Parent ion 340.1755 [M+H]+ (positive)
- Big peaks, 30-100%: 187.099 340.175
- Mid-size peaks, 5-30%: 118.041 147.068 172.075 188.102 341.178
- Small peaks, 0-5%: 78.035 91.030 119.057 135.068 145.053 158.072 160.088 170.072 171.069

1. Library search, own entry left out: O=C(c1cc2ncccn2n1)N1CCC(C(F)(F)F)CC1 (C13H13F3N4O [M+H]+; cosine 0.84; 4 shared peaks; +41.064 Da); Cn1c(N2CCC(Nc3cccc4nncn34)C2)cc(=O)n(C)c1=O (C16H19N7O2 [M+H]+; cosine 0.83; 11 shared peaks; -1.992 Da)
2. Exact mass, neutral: 339.1671
3. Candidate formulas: C11H26N5O5P (+3.1 ppm), C16H20F3N5 (+3.4 ppm), C10H22FN7O5 (+4.7 ppm), C13H24F3N5S (-6.6 ppm), C21H25NOS (+7.5 ppm); 31 CHNOPSFCl formulas within 10 ppm
4. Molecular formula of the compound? C16H20F3N5
5. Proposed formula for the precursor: C16H21F3N5+
6. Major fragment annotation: 187.099 C10H11N4+, 172.075 C9H8N4+, 118.041 C6H4N3+
7. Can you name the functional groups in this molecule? tertiary amine, nitrile, piperidine, pyrimidine, trifluoromethyl
8. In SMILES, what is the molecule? Cc1cc(C#N)nc(NC2CC(N3CCC(C(F)(F)F)CC3)C2)n1
9. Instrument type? Bruker timsTOF Pro 2
10. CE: stepped 20/40/60 eV
